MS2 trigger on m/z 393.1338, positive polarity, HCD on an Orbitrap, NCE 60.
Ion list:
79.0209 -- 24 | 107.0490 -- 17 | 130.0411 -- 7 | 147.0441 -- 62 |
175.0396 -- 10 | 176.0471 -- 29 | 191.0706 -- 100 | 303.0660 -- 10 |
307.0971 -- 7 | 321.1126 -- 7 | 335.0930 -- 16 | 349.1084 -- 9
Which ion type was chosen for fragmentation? [M+H-H2O]+. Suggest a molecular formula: C23H22O7. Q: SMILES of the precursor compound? O1CC2Oc3c(ccc4c3C3C(O4)C3(C)C)C(=O)C2(O)c2cc(OC)c(OC)cc21. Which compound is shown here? Sarcolobine.
